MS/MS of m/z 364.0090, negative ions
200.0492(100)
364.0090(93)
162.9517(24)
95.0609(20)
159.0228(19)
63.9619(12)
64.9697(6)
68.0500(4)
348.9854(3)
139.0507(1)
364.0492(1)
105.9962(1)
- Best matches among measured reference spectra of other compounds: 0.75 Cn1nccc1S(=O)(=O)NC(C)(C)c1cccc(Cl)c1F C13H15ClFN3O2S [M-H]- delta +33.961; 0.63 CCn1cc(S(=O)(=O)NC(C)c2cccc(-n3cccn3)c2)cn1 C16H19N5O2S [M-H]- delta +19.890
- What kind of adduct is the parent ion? [M-H]-
- Neutral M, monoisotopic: 365.0168
- Best-fit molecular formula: C13H14Cl2FN3O2S
- Major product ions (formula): 348.9854 C12H10Cl2FN3O2S-; 200.0492 C7H10N3O2S-; 162.9517 C6H2Cl2F-; 159.0228 C5H7N2O2S-; 95.0609 C5H7N2-; 64.9697 HO2S-; 63.9619 O2S-
- Losses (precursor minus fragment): CH3 (a methyl radical) to 348.9854
- Candidate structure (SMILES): Cc1cnn(C)c1S(=O)(=O)NC(C)c1cc(F)c(Cl)cc1Cl
- Which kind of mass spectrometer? Orbitrap ID-X
- Which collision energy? merged NCE 20/30/60
